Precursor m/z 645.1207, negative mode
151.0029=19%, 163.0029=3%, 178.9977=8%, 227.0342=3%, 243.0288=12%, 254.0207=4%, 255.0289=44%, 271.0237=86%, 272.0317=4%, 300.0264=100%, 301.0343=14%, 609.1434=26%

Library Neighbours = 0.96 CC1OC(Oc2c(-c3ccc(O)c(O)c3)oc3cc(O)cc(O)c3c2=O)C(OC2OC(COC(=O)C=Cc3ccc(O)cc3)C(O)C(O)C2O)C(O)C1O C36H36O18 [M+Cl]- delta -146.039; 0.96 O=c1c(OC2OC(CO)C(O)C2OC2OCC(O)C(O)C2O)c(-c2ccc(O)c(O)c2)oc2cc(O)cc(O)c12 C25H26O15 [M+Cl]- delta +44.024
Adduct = [M+Cl]-
Formula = C27H30O16
Class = Flavonoid glycosides
Name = RUTIN
Smiles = CC1OC(OCC2OC(Oc3c(-c4ccc(O)c(O)c4)oc4cc(O)cc(O)c4c3=O)C(O)C(O)C2O)C(O)C(O)C1O
Reported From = Hypericum perforatum, Styphnolobium japonicum, Vitis vinifera, Ginkgo biloba, among others
Instrument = Orbitrap ID-X
Collision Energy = stepped or merged NCE 15/20/60
